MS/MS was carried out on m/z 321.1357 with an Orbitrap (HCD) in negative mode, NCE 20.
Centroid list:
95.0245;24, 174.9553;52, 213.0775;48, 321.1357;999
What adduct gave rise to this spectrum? [M-H]-. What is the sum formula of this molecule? C18H18N4O2. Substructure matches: amide, methoxy, benzene ring, pyridine, pyrazole. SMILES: COc1cccc(C(=O)NCc2ccnc(-c3cnn(C)c3)c2)c1.
